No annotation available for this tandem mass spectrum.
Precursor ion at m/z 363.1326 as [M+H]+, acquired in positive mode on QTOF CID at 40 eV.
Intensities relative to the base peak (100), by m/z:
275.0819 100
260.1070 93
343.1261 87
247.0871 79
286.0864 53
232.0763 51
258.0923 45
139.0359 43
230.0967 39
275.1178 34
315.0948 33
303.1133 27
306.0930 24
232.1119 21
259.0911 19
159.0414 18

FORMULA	C19H17F3N2O2
SMILES	c1ccc(C(N)=O)c2c1N(C(=O)Cc1ccccc1C(F)(F)F)CCC2
NAME	1-{2-[2-(trifluoromethyl)phenyl]acetyl}-1,2,3,4-tetrahydroquinoline-5-carboxamide
